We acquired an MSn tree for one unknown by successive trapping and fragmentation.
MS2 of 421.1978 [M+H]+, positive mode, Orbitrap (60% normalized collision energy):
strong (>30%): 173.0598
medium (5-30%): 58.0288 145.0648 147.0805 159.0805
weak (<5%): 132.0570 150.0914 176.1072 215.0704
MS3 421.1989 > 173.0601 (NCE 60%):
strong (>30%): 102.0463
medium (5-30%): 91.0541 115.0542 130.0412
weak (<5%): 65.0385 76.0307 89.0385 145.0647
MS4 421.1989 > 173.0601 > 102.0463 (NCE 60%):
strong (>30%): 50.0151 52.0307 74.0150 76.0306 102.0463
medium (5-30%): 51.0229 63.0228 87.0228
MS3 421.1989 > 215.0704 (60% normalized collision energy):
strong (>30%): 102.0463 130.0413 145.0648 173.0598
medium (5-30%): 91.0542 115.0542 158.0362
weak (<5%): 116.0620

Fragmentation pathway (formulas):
C22H25N6O3+ -(C11H16N6O)-> C11H9O2+ -(C3H3O2)-> C8H6+
C22H25N6O3+ -(C9H14N6)-> C13H11O3+
Anyone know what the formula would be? C22H24N6O3
Report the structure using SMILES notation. COc1ccc(C2C(C(=O)NCc3nnnn3-c3ccccc3)CCC(=O)N2C)cc1
